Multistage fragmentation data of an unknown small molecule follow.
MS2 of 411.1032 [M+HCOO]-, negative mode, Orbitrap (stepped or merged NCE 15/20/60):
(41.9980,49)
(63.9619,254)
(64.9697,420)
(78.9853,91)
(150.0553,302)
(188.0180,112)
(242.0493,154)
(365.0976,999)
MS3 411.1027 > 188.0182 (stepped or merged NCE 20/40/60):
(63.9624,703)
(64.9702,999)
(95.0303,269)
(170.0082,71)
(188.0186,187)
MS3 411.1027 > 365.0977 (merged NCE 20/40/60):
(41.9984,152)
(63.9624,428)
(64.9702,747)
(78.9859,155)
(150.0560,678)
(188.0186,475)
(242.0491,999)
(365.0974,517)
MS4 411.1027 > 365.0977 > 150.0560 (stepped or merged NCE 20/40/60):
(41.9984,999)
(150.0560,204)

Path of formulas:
C18H20FN2O6S- -(C11H13NO4)-> C7H7FNO2S-
C18H20FN2O6S- -(CH2O2)-> C17H18FN2O4S- -(C9H10FNO2S)-> C8H8NO2-
Question: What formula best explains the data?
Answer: C17H19FN2O4S
Question: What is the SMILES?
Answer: COc1cccc(C(=O)NCCS(=O)(=O)NCc2ccc(F)cc2)c1
